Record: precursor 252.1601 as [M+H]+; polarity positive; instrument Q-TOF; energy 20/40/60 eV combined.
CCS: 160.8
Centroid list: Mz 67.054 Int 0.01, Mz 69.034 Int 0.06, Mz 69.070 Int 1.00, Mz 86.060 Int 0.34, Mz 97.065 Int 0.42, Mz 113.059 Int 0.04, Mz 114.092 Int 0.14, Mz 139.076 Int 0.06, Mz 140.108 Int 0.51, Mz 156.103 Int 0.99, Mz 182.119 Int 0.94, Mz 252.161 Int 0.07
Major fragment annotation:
182.119 C10H16NO2+, 156.103 C8H14NO2+, 140.108 C8H14NO+, 114.092 C6H12NO+, 97.065 C6H9O+, 86.060 C4H8NO+, 69.070 C5H9+, 69.034 C4H5O+
Determine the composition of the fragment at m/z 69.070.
C5H9+
Formula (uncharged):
C14H21NO3
Q: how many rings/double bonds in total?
5
Annotated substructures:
ester; amide; alkyne
Suggested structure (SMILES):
C#CCCOC(=O)CC(C)NC(=O)C1CCCC1
